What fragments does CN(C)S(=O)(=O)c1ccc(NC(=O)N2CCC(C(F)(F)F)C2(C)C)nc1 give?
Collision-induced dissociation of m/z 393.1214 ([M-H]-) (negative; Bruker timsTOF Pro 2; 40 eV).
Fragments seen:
92.0382 (4, C5H4N2-), 108.0329 (7), 118.0170 (4, C6H2N2O-), 119.0251 (5, C6H3N2O-), 156.0000 (37), 182.9865 (8, C6H3N2O3S-), 200.0502 (100, C7H10N3O2S-), 226.0290 (25, C8H8N3O3S-), 285.1091 (39), 393.1201 (19, C15H20F3N4O3S-)
